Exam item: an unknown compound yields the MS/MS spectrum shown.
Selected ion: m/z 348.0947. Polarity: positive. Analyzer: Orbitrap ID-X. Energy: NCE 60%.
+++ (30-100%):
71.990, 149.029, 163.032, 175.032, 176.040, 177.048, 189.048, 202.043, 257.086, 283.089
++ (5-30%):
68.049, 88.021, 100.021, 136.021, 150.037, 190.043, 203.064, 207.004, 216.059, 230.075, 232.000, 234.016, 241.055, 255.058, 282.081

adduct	[M+H]+
formula	C15H17N5OS2
smiles	COCc1nsc(N2CCN(c3nc4ccccc4s3)CC2)n1
